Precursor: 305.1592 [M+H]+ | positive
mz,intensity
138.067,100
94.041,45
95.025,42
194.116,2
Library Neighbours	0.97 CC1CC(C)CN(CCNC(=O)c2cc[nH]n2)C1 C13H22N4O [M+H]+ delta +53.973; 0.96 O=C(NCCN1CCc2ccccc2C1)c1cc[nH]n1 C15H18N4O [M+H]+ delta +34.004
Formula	C13H19F3N4O
Fragments	138.067 C6H8N3O+, 95.025 C4H3N2O+
Smiles	O=C(NCCNC1CCCC(C(F)(F)F)C1)c1ccn[nH]1
Instrument	Bruker timsTOF Pro 2
Collision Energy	40 eV
Ccs	169.0
